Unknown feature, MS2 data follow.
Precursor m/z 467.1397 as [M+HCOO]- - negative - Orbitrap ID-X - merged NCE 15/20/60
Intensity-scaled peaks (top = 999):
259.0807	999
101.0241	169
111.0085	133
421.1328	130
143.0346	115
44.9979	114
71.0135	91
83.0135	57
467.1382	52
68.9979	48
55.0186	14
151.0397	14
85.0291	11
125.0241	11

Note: [M+HCOO]- assumed; M = 467.1397 - 44.9982 = 422.1415 Da.
Only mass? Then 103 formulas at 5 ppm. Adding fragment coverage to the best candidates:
C16H21F3N4O6 +0.4 ppm, 100%
C14H18N10O6 +1.0 ppm, 100%
C17H26O12 -2.2 ppm, 100%
Parsimony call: C17H26O12 (-2.2 ppm, RDBE 5) beats C14H18N10O6, which covers the fragments equally but needs more heteroatom kinds.
Proposed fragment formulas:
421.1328 C17H25O12-, loss of formic acid from the adduct (CH2O2)
259.0807 C11H15O7-, loss of C7H12O7
143.0346 C6H7O4-, loss of C12H20O10
111.0085 C5H3O3-, loss of C13H24O11
101.0241 C4H5O3-, loss of C14H22O11
71.0135 C3H3O2-, loss of C15H24O12
44.9979 CHO2-, loss of C17H26O12
Substructures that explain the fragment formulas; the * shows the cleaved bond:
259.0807 *OC1OC=C(C(=O)OC)C2C(O)C(O)C(CO)C12
101.0241 *OC=C(*)C(=O)OC
Where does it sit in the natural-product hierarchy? Terpenoids / Monoterpenoids / Iridoids monoterpenoids
Where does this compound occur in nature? Nyctanthes arbor-tristis, Morinda coreia
All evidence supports C17H26O12 with the connectivity COC(=O)C1=COC(OC2OC(CO)C(O)C(O)C2O)C2C(CO)C(O)C(O)C12.
